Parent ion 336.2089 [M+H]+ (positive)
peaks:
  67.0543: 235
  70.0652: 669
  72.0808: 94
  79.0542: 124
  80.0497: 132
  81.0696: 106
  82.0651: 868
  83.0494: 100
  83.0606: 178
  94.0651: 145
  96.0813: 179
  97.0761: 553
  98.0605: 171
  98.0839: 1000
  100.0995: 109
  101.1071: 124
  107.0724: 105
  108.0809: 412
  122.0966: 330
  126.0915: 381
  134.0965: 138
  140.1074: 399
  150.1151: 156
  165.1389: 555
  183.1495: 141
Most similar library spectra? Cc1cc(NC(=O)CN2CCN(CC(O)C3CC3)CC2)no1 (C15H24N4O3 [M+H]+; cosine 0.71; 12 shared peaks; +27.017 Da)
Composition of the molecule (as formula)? C18H26FN3O2
Major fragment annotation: 98.0839 C5H10N2+, 82.0651 C5H8N+, 70.0652 C4H8N+
Any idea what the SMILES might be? O=C(CCN1CCN(C2CCCC2O)CC1)Nc1cccc(F)c1
Identify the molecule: N-(3-fluorophenyl)-3-[4-(2-hydroxycyclopentyl)piperazin-1-yl]propanamide
Instrument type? Bruker timsTOF Pro 2
Energy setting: 60 eV
Collision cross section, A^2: 187.5
